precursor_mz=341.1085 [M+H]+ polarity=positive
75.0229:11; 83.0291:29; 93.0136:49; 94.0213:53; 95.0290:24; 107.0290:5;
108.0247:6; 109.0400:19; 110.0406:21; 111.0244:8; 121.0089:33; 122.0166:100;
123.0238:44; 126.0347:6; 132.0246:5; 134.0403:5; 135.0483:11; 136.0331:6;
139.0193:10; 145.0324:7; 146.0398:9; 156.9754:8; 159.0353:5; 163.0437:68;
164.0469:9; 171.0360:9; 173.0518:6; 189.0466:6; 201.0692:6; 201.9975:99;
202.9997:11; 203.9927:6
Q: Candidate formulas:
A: C14H17FN4O3S (+2.0 ppm), C12H22FN2O4PS (-2.9 ppm), C13H22ClFN2O3S (-3.4 ppm), C12H19F6O2P (-4.3 ppm); 93 CHNOPSFCl formulas within 10 ppm
Q: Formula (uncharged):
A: C14H17FN4O3S
Q: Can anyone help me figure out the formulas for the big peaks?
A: 201.9975 C7H5FNO3S+; 121.0089 C7H2FO+; 95.0290 C6H4F+; 94.0213 C6H3F+; 93.0136 C6H2F+
Q: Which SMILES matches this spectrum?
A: CC(C)NS(=O)(=O)c1ccc(F)c(C(=O)Nc2cnn(C)c2)c1
Q: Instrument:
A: Bruker timsTOF Pro 2
Q: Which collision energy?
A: 60 eV
Q: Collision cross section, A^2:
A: 189.8
